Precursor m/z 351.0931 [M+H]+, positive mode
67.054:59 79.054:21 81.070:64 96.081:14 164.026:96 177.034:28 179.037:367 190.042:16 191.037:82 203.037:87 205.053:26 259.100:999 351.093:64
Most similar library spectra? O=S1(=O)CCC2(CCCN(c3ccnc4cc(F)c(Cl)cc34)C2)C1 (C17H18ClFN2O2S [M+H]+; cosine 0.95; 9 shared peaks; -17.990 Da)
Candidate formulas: C17H19ClN2O2S (+0.7 ppm), C10H10F4N8O2 (-1.3 ppm), C13H20FN2O4PS (-2.1 ppm); 57 CHNOPSFCl formulas within 5 ppm
Which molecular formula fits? C17H19ClN2O2S
Formula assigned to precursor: C17H20ClN2O2S+
Ring/double-bond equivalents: 9
Structure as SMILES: O=S1(=O)CCC2(CCCN(c3ccnc4cc(Cl)ccc34)C2)C1
MS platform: Orbitrap ID-X
CE: 60% (normalized)
